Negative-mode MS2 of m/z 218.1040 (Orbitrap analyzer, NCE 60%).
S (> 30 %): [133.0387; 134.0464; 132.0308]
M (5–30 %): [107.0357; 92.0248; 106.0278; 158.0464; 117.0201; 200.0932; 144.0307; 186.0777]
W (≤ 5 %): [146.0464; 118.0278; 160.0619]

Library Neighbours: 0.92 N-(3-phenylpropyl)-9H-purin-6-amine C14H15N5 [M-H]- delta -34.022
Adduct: [M-H]-
Formula: C10H13N5O
Diagnostic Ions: 134.0464 = deprotonated adenine
Groups: alcohol; imidazole; pyrimidine
Smiles: CC(=CCNc1ncnc2nc[nH]c12)CO
Name: trans-Zeatin
Reported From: Zea mays, Solanum lycopersicum, among others
